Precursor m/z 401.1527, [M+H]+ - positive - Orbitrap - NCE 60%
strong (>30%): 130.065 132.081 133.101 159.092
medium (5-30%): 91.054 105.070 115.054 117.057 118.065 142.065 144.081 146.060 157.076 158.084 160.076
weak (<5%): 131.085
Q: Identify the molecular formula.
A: C21H24N2O4S
Q: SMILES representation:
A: Cc1cc(C)c(C)c(S(=O)(=O)NC(Cc2c[nH]c3ccccc23)C(=O)O)c1C
